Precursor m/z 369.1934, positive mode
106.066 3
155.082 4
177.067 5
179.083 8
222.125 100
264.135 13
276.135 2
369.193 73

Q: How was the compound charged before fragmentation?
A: [M+H]+
Q: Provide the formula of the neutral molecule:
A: C20H24N4O3
Q: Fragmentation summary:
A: 264.135 C13H18N3O3+, 222.125 C11H16N3O2+, 179.083 C9H11N2O2+, 177.067 C9H9N2O2+, 155.082 C7H11N2O2+, 106.066 C7H8N+
Q: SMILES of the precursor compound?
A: N(C)(C)C(=O)c1ncoc1C1C2CC1N(C(=O)CCNc1ccccc1)C2
Q: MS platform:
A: Bruker timsTOF Pro 2
Q: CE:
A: 20 eV
Q: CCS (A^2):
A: 182.4
